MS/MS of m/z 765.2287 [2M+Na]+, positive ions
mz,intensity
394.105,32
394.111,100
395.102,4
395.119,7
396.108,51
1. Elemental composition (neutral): C20H19ClFN3O
2. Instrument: Bruker timsTOF Pro 2
3. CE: 20 eV
4. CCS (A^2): 285.4
